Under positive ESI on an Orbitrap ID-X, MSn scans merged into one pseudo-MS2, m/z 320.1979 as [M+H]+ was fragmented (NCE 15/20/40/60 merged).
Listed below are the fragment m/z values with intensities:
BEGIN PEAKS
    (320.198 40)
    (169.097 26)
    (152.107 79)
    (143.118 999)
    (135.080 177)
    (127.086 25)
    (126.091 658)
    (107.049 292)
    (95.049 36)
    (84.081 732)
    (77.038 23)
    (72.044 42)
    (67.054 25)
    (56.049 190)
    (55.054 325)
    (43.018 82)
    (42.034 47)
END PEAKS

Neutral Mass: 319.1896
Formula: C17H25N3O3
Fragments: 143.118 C7H15N2O+; 126.091 C7H12NO+; 84.081 C5H10N+
Smiles: CC(=O)N1CCC(NC(=O)NC(C)Cc2ccc(O)cc2)CC1
